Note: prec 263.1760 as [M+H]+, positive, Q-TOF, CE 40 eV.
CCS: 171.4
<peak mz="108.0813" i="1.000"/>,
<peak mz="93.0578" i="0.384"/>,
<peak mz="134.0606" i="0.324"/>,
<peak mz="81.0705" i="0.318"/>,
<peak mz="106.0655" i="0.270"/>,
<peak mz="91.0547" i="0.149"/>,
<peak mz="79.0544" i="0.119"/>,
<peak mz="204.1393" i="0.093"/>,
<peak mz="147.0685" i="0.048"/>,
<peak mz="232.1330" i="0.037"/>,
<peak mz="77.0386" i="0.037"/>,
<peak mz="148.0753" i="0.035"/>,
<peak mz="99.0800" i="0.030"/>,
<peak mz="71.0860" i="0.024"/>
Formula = C15H22N2O2
Fragments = 134.0606 C8H8NO+, 108.0813 C7H10N+, 81.0705 C6H9+
Smiles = CNC(=O)c1cccc(NC(=O)CCC(C)C)c1C
